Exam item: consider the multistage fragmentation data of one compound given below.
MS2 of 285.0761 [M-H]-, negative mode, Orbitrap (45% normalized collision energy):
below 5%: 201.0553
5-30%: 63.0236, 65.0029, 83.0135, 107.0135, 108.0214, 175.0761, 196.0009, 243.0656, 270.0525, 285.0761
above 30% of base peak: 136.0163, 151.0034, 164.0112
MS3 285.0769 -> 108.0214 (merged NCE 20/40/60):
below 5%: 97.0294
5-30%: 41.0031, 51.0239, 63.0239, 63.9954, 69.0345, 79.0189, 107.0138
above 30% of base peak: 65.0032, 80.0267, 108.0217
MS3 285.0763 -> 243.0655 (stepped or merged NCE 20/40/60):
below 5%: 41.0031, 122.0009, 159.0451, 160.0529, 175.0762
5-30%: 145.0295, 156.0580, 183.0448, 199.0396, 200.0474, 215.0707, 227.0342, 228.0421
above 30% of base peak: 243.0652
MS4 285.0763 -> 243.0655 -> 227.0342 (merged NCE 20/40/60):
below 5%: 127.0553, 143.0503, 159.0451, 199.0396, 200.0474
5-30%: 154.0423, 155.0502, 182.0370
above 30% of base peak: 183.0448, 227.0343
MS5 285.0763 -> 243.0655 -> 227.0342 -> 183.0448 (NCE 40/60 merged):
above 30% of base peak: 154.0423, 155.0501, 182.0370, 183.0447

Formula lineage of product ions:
C16H13O5- -(C10H9O3)-> C6H4O2-
C16H13O5- -(C2H2O)-> C14H11O4- -(CH4)-> C13H7O4- -(CO2)-> C12H7O2-
{"formula": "C16H14O5", "np_class": "Shikimates and Phenylpropanoids > Flavonoids", "smiles": "c1c(O)cc(O)c2c1OC(c1ccc(OC)cc1)CC2=O", "name": "Isosakuranetin"}
